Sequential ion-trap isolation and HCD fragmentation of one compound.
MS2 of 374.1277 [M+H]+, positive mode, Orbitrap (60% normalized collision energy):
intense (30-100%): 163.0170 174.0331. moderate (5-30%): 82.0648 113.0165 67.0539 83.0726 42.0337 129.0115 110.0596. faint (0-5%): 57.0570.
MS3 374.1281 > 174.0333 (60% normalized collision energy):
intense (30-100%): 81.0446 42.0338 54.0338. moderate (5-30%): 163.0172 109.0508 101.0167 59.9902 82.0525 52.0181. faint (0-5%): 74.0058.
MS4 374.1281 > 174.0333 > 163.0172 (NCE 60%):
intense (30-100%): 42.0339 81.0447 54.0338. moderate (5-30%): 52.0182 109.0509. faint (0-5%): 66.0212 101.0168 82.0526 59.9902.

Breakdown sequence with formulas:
C17H20N5O3S+ -(C12H12N2O)-> C5H8N3O2S+
formula: C17H19N5O3S
smiles: Cn1cnc(S(=O)(=O)N2CCC(C(=O)Nc3cccc(C#N)c3)CC2)c1
